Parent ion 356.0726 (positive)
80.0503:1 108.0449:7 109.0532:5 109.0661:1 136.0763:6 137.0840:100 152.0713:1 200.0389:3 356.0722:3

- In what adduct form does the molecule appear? [M+H]+
- Top-ranked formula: C16H18ClNO4S
- Which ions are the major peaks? 137.0840 C8H11NO+, 136.0763 C8H10NO+, 109.0532 C6H7NO+, 108.0449 C6H6NO+
- 2D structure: CCOc1ccccc1NS(=O)(=O)c1cc(Cl)ccc1OCC
- Instrument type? Bruker timsTOF Pro 2
- CE: 20 eV
- CCS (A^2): 177.2
